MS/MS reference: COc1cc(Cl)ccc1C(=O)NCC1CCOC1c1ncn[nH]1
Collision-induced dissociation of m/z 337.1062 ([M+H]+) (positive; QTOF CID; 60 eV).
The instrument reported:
mz,intensity,formula
169.006,999,C8H6ClO2+
125.987,734,
111.000,632,C6H4Cl+
153.982,219,
77.039,175,C6H5+
113.016,91,C6H6Cl+
75.024,80,C6H3+
122.071,65,C6H8N3+
138.996,63,C7H4ClO+
97.993,61,C5H3Cl+
141.011,25,C7H6ClO+
Ion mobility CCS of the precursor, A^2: 179.0
